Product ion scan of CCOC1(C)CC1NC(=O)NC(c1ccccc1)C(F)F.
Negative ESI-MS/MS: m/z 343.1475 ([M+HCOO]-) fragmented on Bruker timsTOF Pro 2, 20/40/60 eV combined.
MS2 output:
251.100: 100
297.142: 56
162.037: 33
211.087: 12
182.042: 11
231.093: 7
277.136: 3
213.104: 2
117.035: 2
144.046: 2
257.130: 2
CCS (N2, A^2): 177.7
